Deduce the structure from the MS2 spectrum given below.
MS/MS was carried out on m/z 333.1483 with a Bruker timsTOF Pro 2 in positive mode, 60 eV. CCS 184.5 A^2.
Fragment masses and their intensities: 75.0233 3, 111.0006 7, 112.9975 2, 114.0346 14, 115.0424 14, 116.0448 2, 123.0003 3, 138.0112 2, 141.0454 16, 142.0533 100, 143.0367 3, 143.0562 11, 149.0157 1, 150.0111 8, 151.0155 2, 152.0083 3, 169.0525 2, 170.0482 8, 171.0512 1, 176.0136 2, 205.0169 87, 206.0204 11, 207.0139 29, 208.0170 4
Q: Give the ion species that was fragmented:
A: [M+H]+
Q: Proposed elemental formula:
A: C17H21ClN4O
Q: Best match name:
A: 1-{1-[1-(3-chlorophenyl)-1H-pyrazole-3-carbonyl]piperidin-3-yl}ethan-1-amine
Q: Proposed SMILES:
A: CC(N)C1CCCN(C(=O)c2ccn(-c3cccc(Cl)c3)n2)C1
